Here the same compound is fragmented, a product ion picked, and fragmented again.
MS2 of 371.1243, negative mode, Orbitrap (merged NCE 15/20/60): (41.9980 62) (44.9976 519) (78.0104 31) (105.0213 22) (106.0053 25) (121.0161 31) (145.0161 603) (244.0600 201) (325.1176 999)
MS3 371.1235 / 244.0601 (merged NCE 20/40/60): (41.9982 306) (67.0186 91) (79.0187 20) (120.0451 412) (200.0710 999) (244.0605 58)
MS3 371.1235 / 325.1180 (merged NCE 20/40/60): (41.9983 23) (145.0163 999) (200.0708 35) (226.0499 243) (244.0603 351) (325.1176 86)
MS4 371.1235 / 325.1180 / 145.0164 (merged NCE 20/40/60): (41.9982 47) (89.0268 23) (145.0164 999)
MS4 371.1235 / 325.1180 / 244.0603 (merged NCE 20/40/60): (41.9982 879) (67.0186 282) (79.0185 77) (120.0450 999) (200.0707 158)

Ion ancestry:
C19H19N2O6-, minus CH2O2 gives C18H17N2O4-, minus C10H14NO2 gives C8H3NO2-
1. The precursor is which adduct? [M+HCOO]-
2. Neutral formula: C18H18N2O4
3. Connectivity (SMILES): CC(C)CNC(=O)c1ccc2c(c1)C(=O)N(Cc1ccco1)C2=O
